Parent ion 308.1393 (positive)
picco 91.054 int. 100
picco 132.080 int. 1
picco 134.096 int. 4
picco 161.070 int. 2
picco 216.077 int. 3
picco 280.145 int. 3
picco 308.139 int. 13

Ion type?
[M+H]+
What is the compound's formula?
C18H17N3O2
Structure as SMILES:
O=C1CN(c2nc3ccccc3o2)CCN1Cc1ccccc1
Give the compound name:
4-(1,3-Benzoxazol-2-yl)-1-benzylpiperazin-2-one
MS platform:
Orbitrap ID-X
Collision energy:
30% (normalized)
